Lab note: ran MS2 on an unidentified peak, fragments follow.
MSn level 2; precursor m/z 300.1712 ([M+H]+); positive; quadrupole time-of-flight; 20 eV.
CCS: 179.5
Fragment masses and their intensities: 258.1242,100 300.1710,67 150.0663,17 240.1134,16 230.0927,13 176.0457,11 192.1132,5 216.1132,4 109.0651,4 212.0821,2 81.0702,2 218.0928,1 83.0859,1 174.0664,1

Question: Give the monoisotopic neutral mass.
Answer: 299.1634
Question: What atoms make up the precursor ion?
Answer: C17H22N3O2+
Question: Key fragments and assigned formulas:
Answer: 258.1242 C14H16N3O2+; 240.1134 C14H14N3O+; 150.0663 C7H8N3O+
Question: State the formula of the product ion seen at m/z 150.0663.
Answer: C7H8N3O+
Question: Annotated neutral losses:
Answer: C3H6 (propene) to 258.1242
Question: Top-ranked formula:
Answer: C17H21N3O2
Question: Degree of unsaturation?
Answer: 9
Question: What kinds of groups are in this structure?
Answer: amide, furan, pyrazole
Question: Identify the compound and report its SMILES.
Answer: C(=O)(Nc1cc(-c2ccco2)nn1C(C)C)C1CC12CCC2
